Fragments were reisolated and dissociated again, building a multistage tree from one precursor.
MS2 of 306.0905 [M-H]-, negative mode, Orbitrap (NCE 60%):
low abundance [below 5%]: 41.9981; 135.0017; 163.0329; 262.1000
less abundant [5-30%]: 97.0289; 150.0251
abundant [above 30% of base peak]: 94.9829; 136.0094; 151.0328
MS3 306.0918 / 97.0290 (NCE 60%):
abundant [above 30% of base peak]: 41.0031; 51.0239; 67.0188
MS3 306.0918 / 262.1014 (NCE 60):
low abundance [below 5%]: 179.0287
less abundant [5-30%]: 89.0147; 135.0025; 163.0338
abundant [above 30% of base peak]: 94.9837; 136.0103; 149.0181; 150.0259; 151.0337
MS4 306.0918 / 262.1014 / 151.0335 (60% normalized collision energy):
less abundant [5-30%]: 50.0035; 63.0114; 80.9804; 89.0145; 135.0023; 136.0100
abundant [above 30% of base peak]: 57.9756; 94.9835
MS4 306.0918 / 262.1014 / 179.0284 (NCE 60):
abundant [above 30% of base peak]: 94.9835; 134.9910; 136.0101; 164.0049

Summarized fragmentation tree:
C14H16N3O3S-, minus C9H11N3OS gives C5H5O2-
C14H16N3O3S-, minus CO2 gives C13H16N3OS-, minus C6H9NO gives C7H7N2S-
C14H16N3O3S-, minus CO2 gives C13H16N3OS-, minus C5H9N gives C8H7N2OS-
- Molecular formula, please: C14H17N3O3S
- Give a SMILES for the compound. Cc1nn(C)c2sc(C(=O)N3CCC(CC(=O)O)C3)cc12
